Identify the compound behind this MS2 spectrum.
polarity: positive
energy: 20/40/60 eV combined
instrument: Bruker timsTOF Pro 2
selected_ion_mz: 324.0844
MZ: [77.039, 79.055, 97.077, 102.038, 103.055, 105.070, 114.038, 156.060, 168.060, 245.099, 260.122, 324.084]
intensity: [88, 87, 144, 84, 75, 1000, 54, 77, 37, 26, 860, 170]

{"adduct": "[M+H]+", "formula": "C14H17N3O2S2", "smiles": "C1CCCN1c1nnc(S(=O)(=O)Cc2ccc(C)cc2)s1", "name": "2-[(4-methylphenyl)methanesulfonyl]-5-(pyrrolidin-1-yl)-1,3,4-thiadiazole"}
